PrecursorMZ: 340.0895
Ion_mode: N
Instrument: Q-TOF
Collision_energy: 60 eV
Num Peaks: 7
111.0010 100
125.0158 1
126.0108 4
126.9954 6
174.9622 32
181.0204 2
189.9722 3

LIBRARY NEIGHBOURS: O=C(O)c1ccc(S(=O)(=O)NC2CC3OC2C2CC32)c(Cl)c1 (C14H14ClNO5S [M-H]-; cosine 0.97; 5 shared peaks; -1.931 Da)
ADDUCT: [M-H]-
FORMULA: C15H20ClN3O2S
FRAGMENTS: 189.9722 C6H5ClNO2S-, 174.9622 C6H4ClO2S-, 111.0010 C6H4Cl-
SMILES: Cc1nn(C)c(C)c1CC(C)NS(=O)(=O)c1ccc(Cl)cc1
